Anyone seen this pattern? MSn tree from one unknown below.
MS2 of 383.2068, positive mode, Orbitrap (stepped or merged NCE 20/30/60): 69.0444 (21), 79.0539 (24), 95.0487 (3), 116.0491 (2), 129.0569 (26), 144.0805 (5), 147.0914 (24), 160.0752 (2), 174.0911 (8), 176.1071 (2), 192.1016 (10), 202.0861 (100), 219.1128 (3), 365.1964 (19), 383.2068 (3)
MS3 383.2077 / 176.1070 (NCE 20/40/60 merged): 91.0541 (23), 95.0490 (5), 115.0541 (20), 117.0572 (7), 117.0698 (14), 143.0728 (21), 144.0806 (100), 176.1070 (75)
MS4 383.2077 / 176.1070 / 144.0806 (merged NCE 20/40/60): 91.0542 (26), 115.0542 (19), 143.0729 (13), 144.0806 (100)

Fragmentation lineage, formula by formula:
C21H27N4O3+, minus C10H13N3O2 gives C11H14NO+, minus CH4O gives C10H10N+
1. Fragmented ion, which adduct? [M+H]+
2. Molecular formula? C21H26N4O3
3. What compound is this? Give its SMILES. COCCn1ccc2c(C(=O)NC3CC(Cn4cccn4)CC3O)cccc21
